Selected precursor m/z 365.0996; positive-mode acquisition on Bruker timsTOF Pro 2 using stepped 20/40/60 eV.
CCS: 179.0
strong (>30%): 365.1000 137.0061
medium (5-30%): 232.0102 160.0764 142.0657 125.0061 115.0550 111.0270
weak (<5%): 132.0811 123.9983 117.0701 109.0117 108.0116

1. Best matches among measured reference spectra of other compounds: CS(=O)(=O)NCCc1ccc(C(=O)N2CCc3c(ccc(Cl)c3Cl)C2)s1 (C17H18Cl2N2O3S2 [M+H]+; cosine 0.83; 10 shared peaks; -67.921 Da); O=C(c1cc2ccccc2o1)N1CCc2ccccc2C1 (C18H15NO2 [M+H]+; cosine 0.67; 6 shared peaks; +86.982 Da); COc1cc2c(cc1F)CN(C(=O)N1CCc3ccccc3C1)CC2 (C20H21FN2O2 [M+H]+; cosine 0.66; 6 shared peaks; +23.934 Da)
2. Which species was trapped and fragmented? [M+H]+
3. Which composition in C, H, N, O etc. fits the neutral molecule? C17H20N2O3S2
4. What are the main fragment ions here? 232.0102 C8H10NO3S2+, 160.0764 C10H10NO+, 142.0657 C10H8N+, 137.0061 C7H5OS+, 125.0061 C6H5OS+
5. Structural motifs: amide, sulfonamide, benzene ring, thiophene
6. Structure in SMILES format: c1ccc2c(c1)CCN(C(=O)c1ccc(CCNS(C)(=O)=O)s1)C2
